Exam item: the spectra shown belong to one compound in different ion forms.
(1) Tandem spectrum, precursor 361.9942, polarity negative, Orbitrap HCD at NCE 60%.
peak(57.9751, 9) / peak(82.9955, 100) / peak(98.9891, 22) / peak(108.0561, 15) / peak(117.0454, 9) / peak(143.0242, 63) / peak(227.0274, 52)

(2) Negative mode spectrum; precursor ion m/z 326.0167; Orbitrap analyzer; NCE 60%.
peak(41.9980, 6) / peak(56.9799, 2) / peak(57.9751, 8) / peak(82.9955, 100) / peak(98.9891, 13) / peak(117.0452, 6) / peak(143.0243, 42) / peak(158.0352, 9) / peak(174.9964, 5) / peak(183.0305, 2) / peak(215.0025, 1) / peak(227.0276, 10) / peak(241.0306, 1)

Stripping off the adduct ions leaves 327.0248 from 361.9942 as [M+Cl]-; 327.0240 from 326.0167 as [M-H]-.
formula	C14H9N5OS2
fragments	from the [M-H]- precursor, 82.9955 C4H3S-, 41.9980 CNO-
smiles	O=C(Nc1ccc(-c2nn3cnnc3s2)cc1)c1cccs1
